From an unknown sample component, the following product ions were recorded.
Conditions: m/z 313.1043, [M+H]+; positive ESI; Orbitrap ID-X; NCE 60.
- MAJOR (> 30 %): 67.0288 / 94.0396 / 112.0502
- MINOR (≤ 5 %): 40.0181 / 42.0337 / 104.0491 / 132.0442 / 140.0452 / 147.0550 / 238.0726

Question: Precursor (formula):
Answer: C14H13N6O3+
Question: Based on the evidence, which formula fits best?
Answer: C14H12N6O3
Question: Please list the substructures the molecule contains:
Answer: amide; imide; urea; benzene ring
Question: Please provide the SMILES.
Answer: Nc1nccnc1C(=O)Nc1cccc(N2C(=O)CNC2=O)c1
